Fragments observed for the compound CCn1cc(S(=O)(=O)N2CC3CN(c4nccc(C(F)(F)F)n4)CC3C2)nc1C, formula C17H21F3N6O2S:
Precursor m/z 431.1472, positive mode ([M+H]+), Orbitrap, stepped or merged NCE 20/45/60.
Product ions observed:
44.049:13 46.065:3 56.049:35 109.044:8 109.076:7 111.091:2 115.032:2 129.048:2 190.058:8 191.048:36 196.083:2 228.075:3 321.062:4 367.186:3 431.147:100
